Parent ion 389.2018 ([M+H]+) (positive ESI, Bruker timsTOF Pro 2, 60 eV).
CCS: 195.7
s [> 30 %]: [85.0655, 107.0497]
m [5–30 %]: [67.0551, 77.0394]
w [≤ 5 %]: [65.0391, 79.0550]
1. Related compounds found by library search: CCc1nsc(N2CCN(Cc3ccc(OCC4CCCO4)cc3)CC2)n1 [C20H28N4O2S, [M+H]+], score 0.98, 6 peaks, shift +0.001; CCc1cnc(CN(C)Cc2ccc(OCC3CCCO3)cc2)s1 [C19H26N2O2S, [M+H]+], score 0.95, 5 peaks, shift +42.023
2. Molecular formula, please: C20H28N4O2S
3. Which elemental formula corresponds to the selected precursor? C20H29N4O2S+
4. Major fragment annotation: 107.0497 C7H7O+, 85.0655 C5H9O+, 67.0551 C5H7+
5. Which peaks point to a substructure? 107.0497 = hydroxybenzyl, 77.0394 = phenyl
6. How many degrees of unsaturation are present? 9
7. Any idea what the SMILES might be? Cc1nsc(N2CCCN(Cc3ccc(OCC4CCCO4)cc3)CC2)n1
8. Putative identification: 1-(3-methyl-1,2,4-thiadiazol-5-yl)-4-({4-[(oxolan-2-yl)methoxy]phenyl}methyl)-1,4-diazepane
